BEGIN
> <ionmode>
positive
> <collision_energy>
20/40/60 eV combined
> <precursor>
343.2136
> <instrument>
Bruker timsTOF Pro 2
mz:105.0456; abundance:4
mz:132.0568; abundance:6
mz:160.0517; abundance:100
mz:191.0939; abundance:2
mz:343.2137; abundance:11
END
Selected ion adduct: [M+H]+
Q: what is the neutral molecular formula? C19H26N4O2
Precursor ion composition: C19H27N4O2+
Major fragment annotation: 160.0517 C8H6N3O+, 132.0568 C7H6N3+
Give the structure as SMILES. CCOC1CC(N(C)C(=O)c2cnn3ccc(C)nc23)C12CCCC2
Library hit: N-{3-ethoxyspiro[3.4]octan-1-yl}-N,5-dimethylpyrazolo[1,5-a]pyrimidine-3-carboxamide
